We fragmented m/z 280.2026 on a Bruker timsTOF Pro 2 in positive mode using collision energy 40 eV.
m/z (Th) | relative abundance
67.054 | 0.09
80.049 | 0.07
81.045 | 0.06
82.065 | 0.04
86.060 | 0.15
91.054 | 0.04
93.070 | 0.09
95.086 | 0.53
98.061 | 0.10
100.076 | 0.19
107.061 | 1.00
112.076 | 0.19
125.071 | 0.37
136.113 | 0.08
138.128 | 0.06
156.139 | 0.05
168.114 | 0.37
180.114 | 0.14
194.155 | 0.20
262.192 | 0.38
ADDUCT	[M+H]+
NEUTRAL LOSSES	H2O (water) to 262.192
FORMULA	C15H25N3O2
SMILES	OC1(CN2CCOC(Cn3cccn3)C2)CCCCC1
